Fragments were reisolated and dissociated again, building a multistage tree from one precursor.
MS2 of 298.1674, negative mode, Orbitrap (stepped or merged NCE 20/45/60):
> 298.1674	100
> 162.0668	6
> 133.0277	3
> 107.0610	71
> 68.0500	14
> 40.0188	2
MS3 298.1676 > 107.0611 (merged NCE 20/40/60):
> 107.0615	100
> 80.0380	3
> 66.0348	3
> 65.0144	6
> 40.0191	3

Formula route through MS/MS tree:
C16H20N5O- -(C10H13N3O)-> C6H7N2-
Precursor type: [M-H]-. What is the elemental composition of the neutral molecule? C16H21N5O. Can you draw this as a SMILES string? O=C(Nc1nccnc1CCC)c1cc(C2CC2)nn1CC.
